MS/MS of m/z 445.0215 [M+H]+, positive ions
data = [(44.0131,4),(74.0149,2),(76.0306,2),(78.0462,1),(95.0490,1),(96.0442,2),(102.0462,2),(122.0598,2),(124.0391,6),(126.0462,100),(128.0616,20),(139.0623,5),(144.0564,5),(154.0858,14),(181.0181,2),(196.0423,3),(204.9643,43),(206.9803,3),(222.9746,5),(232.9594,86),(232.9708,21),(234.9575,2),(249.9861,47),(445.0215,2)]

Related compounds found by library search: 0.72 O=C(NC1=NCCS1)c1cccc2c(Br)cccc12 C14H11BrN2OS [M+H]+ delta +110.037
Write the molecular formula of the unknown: C20H17BrN2O3S
Functional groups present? amide; methoxy; aniline nitrogen; benzene ring; aryl bromide
Inferred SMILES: COc1ccc(NC(=S)NC(=O)c2cccc3c(Br)cccc23)c(OC)c1
Which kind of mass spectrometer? Orbitrap ID-X, MSn scans merged into one pseudo-MS2
Collision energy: merged NCE 20/30/40/60
